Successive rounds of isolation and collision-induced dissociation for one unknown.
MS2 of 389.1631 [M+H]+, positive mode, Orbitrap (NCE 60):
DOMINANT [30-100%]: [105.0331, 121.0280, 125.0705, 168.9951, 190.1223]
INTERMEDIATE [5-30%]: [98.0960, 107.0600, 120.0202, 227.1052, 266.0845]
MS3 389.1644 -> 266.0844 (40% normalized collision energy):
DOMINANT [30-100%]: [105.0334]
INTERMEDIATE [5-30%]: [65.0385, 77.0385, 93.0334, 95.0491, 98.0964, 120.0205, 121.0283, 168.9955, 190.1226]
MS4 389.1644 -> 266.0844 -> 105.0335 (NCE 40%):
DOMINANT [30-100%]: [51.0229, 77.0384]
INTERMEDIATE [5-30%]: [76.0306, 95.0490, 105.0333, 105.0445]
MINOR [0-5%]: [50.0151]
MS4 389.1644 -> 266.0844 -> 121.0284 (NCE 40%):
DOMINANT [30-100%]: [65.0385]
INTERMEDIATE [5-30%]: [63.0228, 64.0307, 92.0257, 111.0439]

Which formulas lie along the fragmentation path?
C19H25N4O3S+ -(C6H9N3)-> C13H16NO3S+ -(C6H11NO2S)-> C7H5O+
So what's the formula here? C19H24N4O3S. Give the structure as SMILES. Cc1cc(C)nc(NC(=O)c2cccc(S(=O)(=O)N3CCCCCC3)c2)n1.
